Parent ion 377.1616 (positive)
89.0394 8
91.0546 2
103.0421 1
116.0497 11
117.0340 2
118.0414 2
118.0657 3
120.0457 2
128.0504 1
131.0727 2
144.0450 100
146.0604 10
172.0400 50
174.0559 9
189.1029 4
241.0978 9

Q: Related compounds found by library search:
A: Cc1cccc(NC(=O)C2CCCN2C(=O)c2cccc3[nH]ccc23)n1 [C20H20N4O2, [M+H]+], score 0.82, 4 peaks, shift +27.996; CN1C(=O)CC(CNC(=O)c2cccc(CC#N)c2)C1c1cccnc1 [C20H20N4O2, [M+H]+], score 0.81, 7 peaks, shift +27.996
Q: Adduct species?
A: [M+H]+
Q: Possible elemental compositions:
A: C21H20N4O3 (+2.1 ppm), C17H28O7S (-3.3 ppm), C15H24F4O6 (+9.1 ppm); 104 CHNOPSFCl formulas within 10 ppm
Q: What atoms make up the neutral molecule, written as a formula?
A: C21H20N4O3
Q: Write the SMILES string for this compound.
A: NC(=O)c1ccc(N2CCN(C(=O)c3cnc4cc(O)ccc4c3)CC2)cc1
Q: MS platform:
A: Bruker timsTOF Pro 2
Q: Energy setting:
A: 60 eV
Q: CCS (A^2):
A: 182.2
